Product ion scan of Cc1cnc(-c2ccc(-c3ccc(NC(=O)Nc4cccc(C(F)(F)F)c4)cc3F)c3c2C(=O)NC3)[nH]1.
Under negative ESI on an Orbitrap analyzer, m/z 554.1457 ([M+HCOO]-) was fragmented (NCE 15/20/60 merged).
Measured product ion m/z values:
160.0377; 7 = C7H5F3N-,
258.1025; 27,
283.0975; 4,
299.0924; 4,
301.1082; 3,
321.1145; 100,
347.0933; 52,
508.1383; 52 = C26H18F4N5O2-
